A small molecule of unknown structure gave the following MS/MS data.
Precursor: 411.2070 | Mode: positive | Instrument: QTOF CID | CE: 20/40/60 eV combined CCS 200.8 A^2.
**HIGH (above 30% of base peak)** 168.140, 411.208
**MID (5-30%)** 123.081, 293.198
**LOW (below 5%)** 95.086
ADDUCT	[M+H]+
FORMULA	C19H30N4O4S
SMILES	Cc1cc(NC(=O)CN2CCCC3(CCOCC3)C2)n(C2CCS(=O)(=O)C2)n1
